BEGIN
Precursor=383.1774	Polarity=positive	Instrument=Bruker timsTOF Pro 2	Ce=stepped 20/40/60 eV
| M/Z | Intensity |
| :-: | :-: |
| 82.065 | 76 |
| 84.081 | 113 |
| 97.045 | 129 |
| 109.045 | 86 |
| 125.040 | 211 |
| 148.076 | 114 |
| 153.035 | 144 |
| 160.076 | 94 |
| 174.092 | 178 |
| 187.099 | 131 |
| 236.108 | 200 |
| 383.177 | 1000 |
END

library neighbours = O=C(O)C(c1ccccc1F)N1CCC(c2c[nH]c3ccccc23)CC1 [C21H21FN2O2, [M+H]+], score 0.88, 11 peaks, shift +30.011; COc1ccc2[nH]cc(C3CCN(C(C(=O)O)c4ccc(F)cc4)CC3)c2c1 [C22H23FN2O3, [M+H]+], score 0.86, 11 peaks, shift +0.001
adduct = [M+H]+
candidate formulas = C10H26F3N6O4P (-1.0 ppm), C22H23FN2O3 (+2.2 ppm), C14H28ClFN6OS (-4.4 ppm), C16H24FN6O2P (+4.9 ppm), C9H25F3N8O3S (-5.5 ppm); 87 CHNOPSFCl formulas within 10 ppm
formula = C22H23FN2O3
fragments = 236.108 C13H15FNO2+, 187.099 C12H13NO+, 174.092 C11H12NO+, 153.035 C8H6FO2+, 125.040 C7H6FO+
diagnostic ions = 109.045 = fluorobenzyl; 84.081 = tetrahydropyridinium (piperidine type)
smiles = COc1ccc2[nH]cc(C3CCN(C(C(=O)O)c4ccccc4F)CC3)c2c1
